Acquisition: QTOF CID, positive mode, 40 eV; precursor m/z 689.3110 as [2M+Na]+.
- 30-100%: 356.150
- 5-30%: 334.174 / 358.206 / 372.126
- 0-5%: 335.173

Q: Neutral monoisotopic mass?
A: 333.1601
Q: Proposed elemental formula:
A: C16H20FN5O2
